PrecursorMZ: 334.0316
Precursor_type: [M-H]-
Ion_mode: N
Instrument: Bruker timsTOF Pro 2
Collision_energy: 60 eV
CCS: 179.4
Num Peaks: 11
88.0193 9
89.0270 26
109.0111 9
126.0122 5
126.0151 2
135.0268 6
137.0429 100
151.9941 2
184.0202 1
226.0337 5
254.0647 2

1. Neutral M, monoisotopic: 335.0383
2. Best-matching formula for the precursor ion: C16H13ClNO3S-
3. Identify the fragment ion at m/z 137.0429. C8H9S-
4. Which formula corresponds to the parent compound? C16H14ClNO3S
5. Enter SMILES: O=C(O)c1ccc(Cl)c(NC(=O)c2cc3c(s2)CCCC3)c1
6. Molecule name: 4-chloro-3-(4,5,6,7-tetrahydro-1-benzothiophene-2-amido)benzoic acid
